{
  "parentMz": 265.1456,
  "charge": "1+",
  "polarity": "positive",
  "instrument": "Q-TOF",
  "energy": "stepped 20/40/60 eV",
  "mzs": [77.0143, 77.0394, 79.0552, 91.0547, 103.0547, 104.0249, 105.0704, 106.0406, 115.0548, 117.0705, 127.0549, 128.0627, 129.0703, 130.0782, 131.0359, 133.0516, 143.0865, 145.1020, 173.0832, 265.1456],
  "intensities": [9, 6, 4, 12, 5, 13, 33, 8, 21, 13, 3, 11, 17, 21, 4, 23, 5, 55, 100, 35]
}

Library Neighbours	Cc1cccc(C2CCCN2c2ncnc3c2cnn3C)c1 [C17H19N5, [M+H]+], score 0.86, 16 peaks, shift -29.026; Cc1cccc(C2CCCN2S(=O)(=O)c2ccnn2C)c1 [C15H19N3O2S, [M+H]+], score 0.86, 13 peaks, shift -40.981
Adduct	[M+H]+
Formula	C16H16N4
Fragments	173.0832 C9H9N4+; 145.1020 C11H13+; 105.0704 C8H9+
Diagnostic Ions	91.0547 = benzyl/tropylium
Rdbe	11
Groups	nitrile, benzene ring, pyrrolidine
Smiles	Cc1ccccc1C1CCCN1c1cnc(C#N)cn1
